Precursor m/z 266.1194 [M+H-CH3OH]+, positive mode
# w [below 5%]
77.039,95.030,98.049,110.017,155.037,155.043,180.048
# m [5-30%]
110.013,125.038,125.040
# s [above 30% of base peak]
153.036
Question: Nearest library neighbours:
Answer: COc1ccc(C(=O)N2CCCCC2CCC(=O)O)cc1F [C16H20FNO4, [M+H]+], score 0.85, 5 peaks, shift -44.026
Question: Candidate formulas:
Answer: C9H24N5O2PS (-1.7 ppm), C15H20FNO4 (+2.4 ppm), C11H25ClN3O2P (+3.5 ppm), C9H21FN5O3P (+5.8 ppm), C8H23N7OS2 (-7.4 ppm); 25 CHNOPSFCl formulas within 10 ppm
Question: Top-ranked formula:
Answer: C15H20FNO4
Question: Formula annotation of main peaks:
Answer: 153.036 C8H6FO2+, 125.040 C7H6FO+, 95.030 C6H4F+
Question: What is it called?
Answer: methyl 2-[(3-fluoro-4-methoxyphenyl)formamido]-4-methylpentanoate
Question: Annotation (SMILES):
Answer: C(CC(C)C)(NC(=O)c1ccc(OC)c(F)c1)C(=O)OC
Question: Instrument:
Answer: Bruker timsTOF Pro 2
Question: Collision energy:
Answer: 40 eV
Question: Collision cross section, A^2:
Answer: 159.5
